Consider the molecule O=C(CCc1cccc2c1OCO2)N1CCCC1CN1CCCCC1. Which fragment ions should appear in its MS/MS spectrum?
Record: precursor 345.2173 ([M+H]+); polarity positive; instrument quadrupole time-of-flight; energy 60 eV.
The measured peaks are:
[77.0399, 10] = C6H5+
[79.0555, 6] = C6H7+
[84.0820, 15] = C5H10N+
[91.0554, 3] = C7H7+
[105.0344, 4] = C7H5O+
[135.0450, 100] = C8H7O2+
[149.0605, 2] = C9H9O2+
[260.1295, 8] = C15H18NO3+
CCS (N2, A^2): 176.4
